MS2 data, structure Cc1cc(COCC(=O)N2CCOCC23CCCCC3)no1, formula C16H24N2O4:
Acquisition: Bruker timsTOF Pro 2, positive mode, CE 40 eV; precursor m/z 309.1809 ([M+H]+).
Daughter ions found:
                 m/z    RelativeIntensity
              65.039                0.039
              67.054                0.057
              74.059                0.035
              82.029                0.028
              95.086                0.193
              96.045                1.000
             102.055                0.061
             108.082                0.041
             111.040                0.073
             112.038                0.111
             115.063                0.031
             137.072                0.036
             139.088                0.028
             140.056                0.027
             156.137                0.038
             167.081                0.042
             168.086                0.038
             197.090                0.059
             197.097                0.076
             198.076                0.035
